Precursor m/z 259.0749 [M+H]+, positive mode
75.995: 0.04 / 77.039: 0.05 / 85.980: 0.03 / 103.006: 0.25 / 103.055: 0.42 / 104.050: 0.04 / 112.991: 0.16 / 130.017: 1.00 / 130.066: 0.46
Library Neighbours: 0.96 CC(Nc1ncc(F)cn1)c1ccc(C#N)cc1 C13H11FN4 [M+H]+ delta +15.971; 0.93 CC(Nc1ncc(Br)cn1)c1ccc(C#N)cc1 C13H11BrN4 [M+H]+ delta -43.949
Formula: C13H11ClN4
Smiles: CC(Nc1ncc(Cl)cn1)c1ccc(C#N)cc1
Instrument: Bruker timsTOF Pro 2
Collision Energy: 40 eV
Ccs: 161.3
